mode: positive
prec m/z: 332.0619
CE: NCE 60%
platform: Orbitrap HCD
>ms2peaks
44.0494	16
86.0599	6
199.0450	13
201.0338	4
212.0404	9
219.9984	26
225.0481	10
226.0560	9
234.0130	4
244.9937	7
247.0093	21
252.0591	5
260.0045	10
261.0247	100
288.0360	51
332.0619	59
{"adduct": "[M+H]+", "formula": "C16H14ClN3OS", "smiles": "C1CN(c2ncnc3scc(-c4ccc(Cl)cc4)c23)CCO1", "name": "4-[5-(4-chlorophenyl)thieno[2,3-d]pyrimidin-4-yl]morpholine"}
